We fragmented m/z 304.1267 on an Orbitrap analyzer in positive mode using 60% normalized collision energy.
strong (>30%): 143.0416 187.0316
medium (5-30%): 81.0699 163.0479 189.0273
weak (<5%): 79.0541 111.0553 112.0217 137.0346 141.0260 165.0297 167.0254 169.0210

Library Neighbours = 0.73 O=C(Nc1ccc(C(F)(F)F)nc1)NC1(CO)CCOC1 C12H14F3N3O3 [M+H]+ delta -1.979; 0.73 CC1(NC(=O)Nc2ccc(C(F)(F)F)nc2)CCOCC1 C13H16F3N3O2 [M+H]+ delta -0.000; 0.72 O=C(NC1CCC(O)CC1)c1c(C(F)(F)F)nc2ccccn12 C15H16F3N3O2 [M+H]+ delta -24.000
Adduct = [M+H]+
Neutral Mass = 303.1195
Formula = C13H16F3N3O2
Fragments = 189.0273 C7H4F3N2O+; 163.0479 C6H6F3N2+; 143.0416 C6H5F2N2+; 81.0699 C6H9+
Smiles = O=C(Nc1ccc(C(F)(F)F)nc1)NC1(CO)CCCC1
